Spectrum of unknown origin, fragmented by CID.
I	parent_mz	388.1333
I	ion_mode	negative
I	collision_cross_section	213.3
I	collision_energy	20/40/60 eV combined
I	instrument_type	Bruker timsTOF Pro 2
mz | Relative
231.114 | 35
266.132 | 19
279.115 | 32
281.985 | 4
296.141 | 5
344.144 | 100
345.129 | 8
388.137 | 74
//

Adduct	[M-H]-
Formula	C19H23N3O4S
Groups	carboxylic acid, amide, thioether, benzene ring, pyrazole
Smiles	S(C)C1(CNC(=O)c2ccc(-n3ncc(C(=O)O)c3C)cc2)CCOCC1
